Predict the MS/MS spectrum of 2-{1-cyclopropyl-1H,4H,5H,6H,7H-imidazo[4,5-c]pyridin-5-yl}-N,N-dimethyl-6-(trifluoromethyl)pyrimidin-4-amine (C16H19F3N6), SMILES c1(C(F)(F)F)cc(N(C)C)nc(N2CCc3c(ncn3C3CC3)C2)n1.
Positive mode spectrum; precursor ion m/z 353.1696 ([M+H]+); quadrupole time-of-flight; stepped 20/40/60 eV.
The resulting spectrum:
219.0856 | 100%; 353.1704 | 81%
135.0921 | 18%; 190.0590 | 10%
170.0527 | 9%; 161.0324 | 8%
147.0921 | 7%; 199.0792 | 5%
163.0480 | 3%; 143.0418 | 3%
94.0527 | 2%; 165.0633 | 2%
CCS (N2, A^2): 183.7
